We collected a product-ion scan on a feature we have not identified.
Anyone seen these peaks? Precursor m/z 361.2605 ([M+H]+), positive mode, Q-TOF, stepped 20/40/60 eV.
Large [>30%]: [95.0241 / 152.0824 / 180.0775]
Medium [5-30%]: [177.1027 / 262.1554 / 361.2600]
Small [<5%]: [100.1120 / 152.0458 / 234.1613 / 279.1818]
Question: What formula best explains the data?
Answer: C20H32N4O2
Question: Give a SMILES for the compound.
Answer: O=C(CN(CC)C(=O)c1ccn(C2CCCCC2)n1)N1CCCCCC1
